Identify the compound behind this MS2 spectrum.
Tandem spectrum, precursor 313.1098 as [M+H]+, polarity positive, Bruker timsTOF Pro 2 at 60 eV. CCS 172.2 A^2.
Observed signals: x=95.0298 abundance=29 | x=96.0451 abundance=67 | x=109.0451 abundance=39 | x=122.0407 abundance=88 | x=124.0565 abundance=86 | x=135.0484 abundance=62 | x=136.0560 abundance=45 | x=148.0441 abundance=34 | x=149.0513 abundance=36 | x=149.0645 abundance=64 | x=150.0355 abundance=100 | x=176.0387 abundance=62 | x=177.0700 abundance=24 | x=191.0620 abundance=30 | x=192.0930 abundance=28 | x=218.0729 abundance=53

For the [M+H]+ case the neutral comes to 313.1098 - 1.0073 = 312.1025 Da.
Elemental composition C16H13FN4O2 (+0.9 ppm, RDBE 12), picked from 49 formulas within 10 ppm.
Fragment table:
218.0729 C11H9FN3O+, loss of C5H5NO
192.0930 C10H11FN3+, loss of C6H3NO2
109.0451 C7H6F+, loss of C9H8N4O2; fluorobenzyl
95.0298 C6H4F+, loss of C10H10N4O2
Pieces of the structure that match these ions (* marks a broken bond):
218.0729 *C(=O)Nc1c(-c2ccc(F)cc2)ncn1C
192.0930 *Nc1c(-c2ccc(F)cc2)ncn1C
95.0298 *c1ccc(F)cc1
Compound: Cn1cnc(-c2ccc(F)cc2)c1NC(=O)c1ncccc1O; Formula: C16H13FN4O2
Isomers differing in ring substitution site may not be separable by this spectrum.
